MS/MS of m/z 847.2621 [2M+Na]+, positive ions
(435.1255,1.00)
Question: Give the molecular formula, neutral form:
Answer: C18H19F3N4O4
Question: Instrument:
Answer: Bruker timsTOF Pro 2
Question: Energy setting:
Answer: 20 eV
Question: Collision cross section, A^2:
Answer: 255.8
